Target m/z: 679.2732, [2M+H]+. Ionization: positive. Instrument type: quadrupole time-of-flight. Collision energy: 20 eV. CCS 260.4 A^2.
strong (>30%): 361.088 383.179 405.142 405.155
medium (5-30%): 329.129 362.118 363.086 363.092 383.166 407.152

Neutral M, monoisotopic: 339.1331
What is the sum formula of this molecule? C17H17N5O3
